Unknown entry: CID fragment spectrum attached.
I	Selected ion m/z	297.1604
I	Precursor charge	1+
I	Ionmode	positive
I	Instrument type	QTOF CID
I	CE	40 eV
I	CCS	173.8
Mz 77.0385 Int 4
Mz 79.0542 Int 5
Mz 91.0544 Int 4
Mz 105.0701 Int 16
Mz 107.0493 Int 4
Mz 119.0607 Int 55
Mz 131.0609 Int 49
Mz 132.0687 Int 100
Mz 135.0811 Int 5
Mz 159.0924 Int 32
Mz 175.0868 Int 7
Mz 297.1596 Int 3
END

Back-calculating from [M+H]+, 297.1604 - 1.0073 yields a neutral mass of 296.1531 Da.
Entry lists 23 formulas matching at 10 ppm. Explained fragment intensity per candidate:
C15H21FN2O3 -1.7 ppm, 100%
C18H20N2O2 +2.2 ppm, 100%
C13H21ClN6 +5.1 ppm, 100%
C11H17FN8O +7.4 ppm, 100%
C15H24N2O2S -9.2 ppm, 100%
C18H20N2O2 and C13H21ClN6 explain the fragments about equally well. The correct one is C18H20N2O2 (+2.2 ppm, RDBE 10).
Breaking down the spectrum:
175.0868 C10H11N2O+, loss of C8H10O
159.0924 C10H11N2+, loss of C8H10O2
132.0687 C8H8N2+, loss of C10H13O2
131.0609 C8H7N2+, loss of C10H14O2
119.0607 C7H7N2+, loss of C11H14O2
105.0701 C8H9+, loss of C10H12N2O2
79.0542 C6H7+, loss of C12H14N2O2
Spectrum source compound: CCc1ccc(OCC(O)Cn2cnc3ccccc32)cc1, C18H20N2O2.
